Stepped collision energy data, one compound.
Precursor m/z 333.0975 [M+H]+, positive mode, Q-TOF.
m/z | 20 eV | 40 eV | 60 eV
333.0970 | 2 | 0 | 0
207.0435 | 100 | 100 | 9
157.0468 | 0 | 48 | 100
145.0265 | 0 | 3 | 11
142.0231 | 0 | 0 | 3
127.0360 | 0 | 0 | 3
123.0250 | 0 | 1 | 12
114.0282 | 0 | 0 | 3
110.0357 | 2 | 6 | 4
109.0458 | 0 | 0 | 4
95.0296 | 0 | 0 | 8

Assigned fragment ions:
207.0435 C9H7F4O+
What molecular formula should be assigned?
C13H12F4N4O2
2D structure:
COc1ccc(C(NC(=O)Nc2cc[nH]n2)C(F)(F)F)cc1F
